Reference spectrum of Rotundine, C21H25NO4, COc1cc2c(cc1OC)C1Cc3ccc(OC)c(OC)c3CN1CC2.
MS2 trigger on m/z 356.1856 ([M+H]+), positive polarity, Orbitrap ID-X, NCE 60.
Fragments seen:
[131.073,7.0][C9H9N+] [148.076,15.0][C9H10NO+] [150.067,15.5][C9H10O2+] [159.068,6.2][C10H9NO+] [165.091,11.2][C10H13O2+] [176.071,26.5][C10H10NO2+] [177.079,29.0][C10H11NO2+] [192.102,100.0][C11H14NO2+]
